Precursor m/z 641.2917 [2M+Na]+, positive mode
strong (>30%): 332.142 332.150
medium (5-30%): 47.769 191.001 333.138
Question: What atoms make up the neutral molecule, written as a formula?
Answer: C15H23N3O2S
Question: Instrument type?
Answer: Bruker timsTOF Pro 2
Question: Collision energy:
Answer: 20 eV
Question: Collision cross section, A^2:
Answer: 265.1
